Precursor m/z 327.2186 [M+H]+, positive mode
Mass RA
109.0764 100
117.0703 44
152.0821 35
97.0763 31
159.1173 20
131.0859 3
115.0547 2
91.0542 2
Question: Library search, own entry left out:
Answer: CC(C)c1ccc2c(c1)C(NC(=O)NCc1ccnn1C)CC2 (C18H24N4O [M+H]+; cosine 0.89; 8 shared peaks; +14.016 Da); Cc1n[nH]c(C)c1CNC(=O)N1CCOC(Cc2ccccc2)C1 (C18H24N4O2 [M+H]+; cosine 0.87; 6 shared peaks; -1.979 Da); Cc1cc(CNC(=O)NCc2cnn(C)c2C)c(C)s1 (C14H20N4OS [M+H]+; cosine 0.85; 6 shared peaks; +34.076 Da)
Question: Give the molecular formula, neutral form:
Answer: C19H26N4O
Question: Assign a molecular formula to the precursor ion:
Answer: C19H27N4O+
Question: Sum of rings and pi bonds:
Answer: 9
Question: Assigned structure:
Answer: Cc1c(CNC(=O)NC2CCC(C)(C)c3ccccc32)cnn1C
Question: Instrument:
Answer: Bruker timsTOF Pro 2
Question: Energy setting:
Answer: 40 eV
Question: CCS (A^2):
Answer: 189.1
